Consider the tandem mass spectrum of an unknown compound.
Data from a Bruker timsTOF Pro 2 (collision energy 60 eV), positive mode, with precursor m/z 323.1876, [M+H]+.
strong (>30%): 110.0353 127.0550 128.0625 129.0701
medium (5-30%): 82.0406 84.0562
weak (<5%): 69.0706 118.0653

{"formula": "C19H22N4O", "smiles": "CC(C1CC1)n1cc(NC(=O)N2C3CCC2c2ccccc23)cn1"}
